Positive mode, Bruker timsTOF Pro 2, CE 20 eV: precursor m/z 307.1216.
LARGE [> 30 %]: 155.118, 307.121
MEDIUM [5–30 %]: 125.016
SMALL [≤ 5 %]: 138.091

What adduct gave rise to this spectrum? [M+H]+. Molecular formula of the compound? C16H19ClN2O2. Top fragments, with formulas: 155.118 C8H15N2O+, 125.016 C7H6Cl+. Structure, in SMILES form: CN1CC2C(CCCN2C(=O)Cc2ccccc2Cl)C1=O.
